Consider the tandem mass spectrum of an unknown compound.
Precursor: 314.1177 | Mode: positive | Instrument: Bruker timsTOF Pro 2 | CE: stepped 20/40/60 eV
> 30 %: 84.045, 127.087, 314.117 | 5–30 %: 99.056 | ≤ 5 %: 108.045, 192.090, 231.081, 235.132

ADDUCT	[M+H]+
FORMULA	C13H19N3O4S
SMILES	CS(=O)(=O)Nc1ccc(OCCNC(=O)N2CCC2)cc1
